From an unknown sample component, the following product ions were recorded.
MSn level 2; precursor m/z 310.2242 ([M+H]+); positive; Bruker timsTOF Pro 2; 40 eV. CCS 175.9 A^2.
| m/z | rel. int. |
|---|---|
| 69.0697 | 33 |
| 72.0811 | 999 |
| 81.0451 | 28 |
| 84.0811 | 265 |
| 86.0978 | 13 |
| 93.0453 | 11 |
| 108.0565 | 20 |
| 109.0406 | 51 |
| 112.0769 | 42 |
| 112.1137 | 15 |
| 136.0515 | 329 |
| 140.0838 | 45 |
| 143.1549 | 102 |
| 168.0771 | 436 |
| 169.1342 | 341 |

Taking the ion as [M+H]+, the neutral mass is 310.2242 - 1.0073 = 309.2169 Da.
Accurate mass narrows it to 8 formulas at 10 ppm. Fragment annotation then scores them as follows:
C15H27N5O2 +1.5 ppm, 100%
C12H28FN5O3 -2.2 ppm, 69%
C13H32N3O3P -3.9 ppm, 69%
C10H28ClN9 +4.2 ppm, 82%
C13H26F3N5 +9.4 ppm, 65%
Since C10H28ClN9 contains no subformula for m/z 140.0838, and C15H27N5O2 yields C6H10N3O+, the latter is preferred.
Highest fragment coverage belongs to C15H27N5O2, which deviates by +1.5 ppm and has RDBE 5.
Can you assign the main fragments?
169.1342 C9H17N2O+, loss of C6H11N3O
168.0771 C7H10N3O2+, loss of C8H18N2
143.1549 C8H19N2+, loss of C7H9N3O2
140.0838 C6H10N3O+, loss of C9H18N2O
136.0515 C6H6N3O+, loss of C9H22N2O
112.0769 C6H10NO+, loss of C9H18N4O
109.0406 C5H5N2O+, loss of C10H23N3O
84.0811 C5H10N+, loss of C10H18N4O2
72.0811 C4H10N+, loss of C11H18N4O2
For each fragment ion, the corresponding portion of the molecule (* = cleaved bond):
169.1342 *C(=O)N1CCC(CN(C)CC)C1
168.0771 *C(=O)Nc1cnn(CCOC)c1
143.1549 *N1CCC(CN(C)CC)C1
140.0838 *Nc1cnn(CCOC)c1
The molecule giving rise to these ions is C1CN(C(=O)Nc2cnn(CCOC)c2)CC1CN(C)CC (C15H27N5O2).
